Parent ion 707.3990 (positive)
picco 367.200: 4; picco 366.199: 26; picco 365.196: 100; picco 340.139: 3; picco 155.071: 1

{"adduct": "[2M+Na]+", "formula": "C19H26N4O2", "instrument": "Bruker timsTOF Pro 2", "collision_energy": "40 eV", "ccs": "259.3"}
